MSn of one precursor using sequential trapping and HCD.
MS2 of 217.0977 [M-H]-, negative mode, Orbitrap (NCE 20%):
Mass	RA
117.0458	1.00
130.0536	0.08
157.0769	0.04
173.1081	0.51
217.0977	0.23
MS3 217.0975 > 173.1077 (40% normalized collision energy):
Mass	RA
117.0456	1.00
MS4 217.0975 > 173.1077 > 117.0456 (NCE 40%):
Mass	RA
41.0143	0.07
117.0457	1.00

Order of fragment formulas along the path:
C12H13N2O2- -(CO2)-> C11H13N2- -(C4H8)-> C7H5N2-
formula	C12H14N2O2
smiles	CC(C)C(C(=O)O)n1cnc2ccccc21
